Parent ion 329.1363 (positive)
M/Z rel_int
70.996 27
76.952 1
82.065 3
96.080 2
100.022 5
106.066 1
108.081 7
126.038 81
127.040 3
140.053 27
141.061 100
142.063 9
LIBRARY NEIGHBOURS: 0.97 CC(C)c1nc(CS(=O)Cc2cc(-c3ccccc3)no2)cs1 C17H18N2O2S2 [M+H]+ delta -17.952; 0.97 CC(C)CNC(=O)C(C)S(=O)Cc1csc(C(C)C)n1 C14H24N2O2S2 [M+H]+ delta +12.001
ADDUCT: [M+H]+
CANDIDATE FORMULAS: C15H24N2O2S2 (+3.4 ppm), C14H26ClFO3S (+4.6 ppm), C19H20O5 (-6.2 ppm), C10H22FN4O5P (-6.6 ppm); 58 CHNOPSFCl formulas within 10 ppm
FORMULA: C15H24N2O2S2
PRECURSOR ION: C15H25N2O2S2+
SMILES: CC(C)c1nc(CS(=O)C(C)C(=O)NC2CCCC2)cs1
INSTRUMENT: Bruker timsTOF Pro 2
COLLISION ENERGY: 60 eV
